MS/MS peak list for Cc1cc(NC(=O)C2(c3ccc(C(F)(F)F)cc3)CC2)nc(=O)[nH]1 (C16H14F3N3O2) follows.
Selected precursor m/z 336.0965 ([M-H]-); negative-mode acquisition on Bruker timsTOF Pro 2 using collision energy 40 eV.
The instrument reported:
                      m/e    Relative intensity (%)                     label
                   81.045                        16                   C4H5N2-
                  124.051                        27                  C5H6N3O-
                  125.039                         2                    C10H5-
                  145.046                        20                   C10H6F-
                  150.031                        14                 C6H4N3O2-
                  165.052                        38                  C10H7F2-
                  183.042                         6                  C10H6F3-
                  185.022                        10                  C9H4F3O-
                  185.058                        27                  C10H8F3-
                  228.064                         5                C11H9F3NO-
                  253.059                        49
                  293.090                       100
                  336.096                        19             C16H13F3N3O2-
